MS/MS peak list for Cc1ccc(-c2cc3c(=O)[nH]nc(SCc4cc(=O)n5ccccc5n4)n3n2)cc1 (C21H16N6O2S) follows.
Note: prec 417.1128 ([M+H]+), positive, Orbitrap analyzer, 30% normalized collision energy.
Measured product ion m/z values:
132.068;0.04 C8H8N2+
160.063;0.39 C9H8N2O+
163.033;0.20 C8H7N2S+
191.027;1.00 C9H7N2OS+
203.082;0.03
216.023;0.02
227.093;0.18 C12H11N4O+
233.050;0.04
234.033;0.49
384.132;0.03
417.113;0.11 C21H17N6O2S+
